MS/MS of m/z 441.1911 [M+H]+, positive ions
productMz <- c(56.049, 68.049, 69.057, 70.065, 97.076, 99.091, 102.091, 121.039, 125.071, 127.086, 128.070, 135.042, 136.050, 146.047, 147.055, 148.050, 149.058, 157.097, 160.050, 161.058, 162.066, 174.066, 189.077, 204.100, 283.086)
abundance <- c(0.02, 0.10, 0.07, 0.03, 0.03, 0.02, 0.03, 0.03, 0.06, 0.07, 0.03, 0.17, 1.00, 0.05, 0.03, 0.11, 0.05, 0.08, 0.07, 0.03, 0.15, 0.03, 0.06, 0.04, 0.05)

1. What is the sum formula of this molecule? C18H28N6O5S
2. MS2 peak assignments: 189.077 C9H9N4O+; 162.066 C8H8N3O+; 157.097 C7H13N2O2+; 148.050 C7H6N3O+; 136.050 C6H6N3O+; 127.086 C6H11N2O+; 69.057 C4H7N+; 68.049 C4H6N+
3. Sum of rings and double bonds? 8
4. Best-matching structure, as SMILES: COCCN1CCN(C(=O)Nc2ccc(N3CCN(S(C)(=O)=O)CC3)nc2)CC1=O
5. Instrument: Orbitrap ID-X
6. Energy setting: NCE 60%
